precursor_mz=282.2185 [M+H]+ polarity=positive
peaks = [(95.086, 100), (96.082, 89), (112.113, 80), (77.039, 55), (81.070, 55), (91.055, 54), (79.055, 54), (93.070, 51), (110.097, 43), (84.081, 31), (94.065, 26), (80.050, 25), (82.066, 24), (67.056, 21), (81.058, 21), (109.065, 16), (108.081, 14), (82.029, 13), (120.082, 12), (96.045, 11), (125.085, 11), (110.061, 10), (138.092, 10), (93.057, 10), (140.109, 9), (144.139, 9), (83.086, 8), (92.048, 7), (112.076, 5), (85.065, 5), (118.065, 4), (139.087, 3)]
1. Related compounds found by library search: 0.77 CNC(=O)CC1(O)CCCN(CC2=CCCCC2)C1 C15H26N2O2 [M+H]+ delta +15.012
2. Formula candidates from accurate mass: C8H27N9S (+0.7 ppm), C12H28FN3O3 (-0.9 ppm), C15H27N3O2 (+3.2 ppm), C10H28ClN7 (+6.2 ppm); 6 CHNOPSFCl formulas within 10 ppm
3. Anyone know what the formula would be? C15H27N3O2
4. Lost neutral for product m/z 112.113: C8H14N2O2
5. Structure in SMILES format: COCCC1CCN(C(=O)NC2CC3(C2)CC3N)CC1
6. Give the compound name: N-{1-aminospiro[2.3]hexan-5-yl}-4-(2-methoxyethyl)piperidine-1-carboxamide
7. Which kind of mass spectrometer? Bruker timsTOF Pro 2
8. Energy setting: 60 eV
9. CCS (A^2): 175.6
